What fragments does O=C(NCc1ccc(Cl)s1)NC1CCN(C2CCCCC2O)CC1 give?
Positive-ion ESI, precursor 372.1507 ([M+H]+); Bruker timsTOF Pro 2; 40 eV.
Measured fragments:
**above 30% of base peak** 225.160 [C12H21N2O2+] / 207.149 [C12H19N2O+] / 182.154 [C11H20NO+]
**5-30%** 372.147 / 199.181 [C11H23N2O+] / 130.972 [C5H4ClS+] / 128.107 [C7H14NO+] / 84.081 [C5H10N+]
